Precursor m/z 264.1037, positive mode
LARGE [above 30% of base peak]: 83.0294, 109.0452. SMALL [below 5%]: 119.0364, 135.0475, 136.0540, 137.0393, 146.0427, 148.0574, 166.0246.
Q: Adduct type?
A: [M+H-CH3OH]+
Q: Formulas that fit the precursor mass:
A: C8H18FN7O2S (-0.1 ppm), C15H18FNO4 (+2.2 ppm), C13H23F2NS2 (-4.6 ppm), C9H19FN5O3P (+5.7 ppm), C15H19ClFN3 (-8.5 ppm); 26 CHNOPSFCl formulas within 10 ppm
Q: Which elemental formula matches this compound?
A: C15H18FNO4
Q: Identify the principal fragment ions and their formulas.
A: 148.0574 C9H7FN+, 137.0393 C8H6FO+, 109.0452 C7H6F+
Q: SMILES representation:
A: COCC1(C(=O)O)CCCN1C(=O)c1cc(F)ccc1C
Q: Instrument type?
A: Bruker timsTOF Pro 2
Q: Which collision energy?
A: 60 eV
Q: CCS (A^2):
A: 153.1
